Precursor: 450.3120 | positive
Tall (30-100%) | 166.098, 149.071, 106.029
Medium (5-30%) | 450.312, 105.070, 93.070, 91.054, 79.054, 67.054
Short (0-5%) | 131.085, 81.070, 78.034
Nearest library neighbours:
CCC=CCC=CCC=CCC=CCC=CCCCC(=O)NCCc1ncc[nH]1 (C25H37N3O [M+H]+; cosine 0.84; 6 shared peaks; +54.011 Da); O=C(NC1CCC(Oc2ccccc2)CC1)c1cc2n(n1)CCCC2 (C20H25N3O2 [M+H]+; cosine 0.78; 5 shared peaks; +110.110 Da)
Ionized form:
[M+H]+
Formula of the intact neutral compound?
C28H39N3O2
Name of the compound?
Nicodicosapent
Which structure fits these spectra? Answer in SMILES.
CCC=CCC=CCC=CCC=CCC=CCCCC(=O)NCCNC(=O)c1cccnc1
MS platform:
Orbitrap ID-X
Collision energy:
NCE 20/30/60 merged
